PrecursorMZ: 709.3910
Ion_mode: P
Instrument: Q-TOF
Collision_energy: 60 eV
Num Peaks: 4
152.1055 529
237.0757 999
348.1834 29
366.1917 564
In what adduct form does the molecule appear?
[2M+Na]+
Formula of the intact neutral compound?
C18H25N5O2
Formula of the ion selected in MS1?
C36H50N10NaO4+
Best-matching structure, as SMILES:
CCC1(CO)CCCN1C(=O)NC(C)c1cn(-c2ccccc2)nn1
